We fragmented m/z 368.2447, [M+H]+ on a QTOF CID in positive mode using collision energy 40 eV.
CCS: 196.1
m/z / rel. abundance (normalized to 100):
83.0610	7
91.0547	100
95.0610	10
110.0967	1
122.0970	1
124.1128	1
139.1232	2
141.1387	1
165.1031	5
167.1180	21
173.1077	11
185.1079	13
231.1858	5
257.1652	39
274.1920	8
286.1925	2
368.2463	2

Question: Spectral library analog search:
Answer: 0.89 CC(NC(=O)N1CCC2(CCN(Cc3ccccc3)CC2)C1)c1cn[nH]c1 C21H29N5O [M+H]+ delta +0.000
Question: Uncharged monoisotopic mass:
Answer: 367.2372
Question: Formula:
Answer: C21H29N5O
Question: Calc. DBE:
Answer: 10
Question: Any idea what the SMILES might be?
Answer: Cc1n[nH]cc1CNC(=O)N1CCC2(CCN(Cc3ccccc3)CC2)C1
Question: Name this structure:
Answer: 8-benzyl-N-[(3-methyl-1H-pyrazol-4-yl)methyl]-2,8-diazaspiro[4.5]decane-2-carboxamide
